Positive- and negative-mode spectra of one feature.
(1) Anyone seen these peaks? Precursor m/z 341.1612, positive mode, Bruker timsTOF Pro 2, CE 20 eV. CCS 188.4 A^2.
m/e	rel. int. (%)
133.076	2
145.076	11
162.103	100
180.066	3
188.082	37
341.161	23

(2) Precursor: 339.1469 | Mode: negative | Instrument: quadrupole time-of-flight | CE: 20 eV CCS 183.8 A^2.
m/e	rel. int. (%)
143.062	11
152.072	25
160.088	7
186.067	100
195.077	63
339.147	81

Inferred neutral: 340.1539 from 341.1612 as [M+H]+, 340.1542 from 339.1469 as [M-H]-
Formula	C18H20N4O3
Fragments	from the [M-H]- precursor, 195.077 C9H11N2O3-; 186.067 C10H8N3O-; 160.088 C9H10N3-; 152.072 C8H10NO2-; 143.062 C9H7N2-
Smiles	COC(=O)c1c(C)[nH]c(C(=O)NCCc2nc3ccccc3[nH]2)c1C
